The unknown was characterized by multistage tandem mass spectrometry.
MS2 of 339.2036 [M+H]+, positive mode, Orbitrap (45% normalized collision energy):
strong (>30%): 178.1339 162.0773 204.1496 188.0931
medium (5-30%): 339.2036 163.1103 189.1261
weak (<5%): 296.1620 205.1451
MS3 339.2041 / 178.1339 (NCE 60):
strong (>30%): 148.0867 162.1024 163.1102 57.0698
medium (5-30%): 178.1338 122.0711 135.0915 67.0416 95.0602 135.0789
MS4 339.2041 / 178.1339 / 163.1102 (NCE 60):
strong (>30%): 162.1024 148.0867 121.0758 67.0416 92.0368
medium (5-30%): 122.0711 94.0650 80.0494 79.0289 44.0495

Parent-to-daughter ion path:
C17H23N8+, minus C7H7N5 gives C10H16N3+, minus CH3 gives C9H13N3+
1. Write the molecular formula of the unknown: C17H22N8
2. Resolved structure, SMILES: CC(C)(C)c1ccc(N2CCN(c3ncnc4[nH]ncc34)CC2)nn1
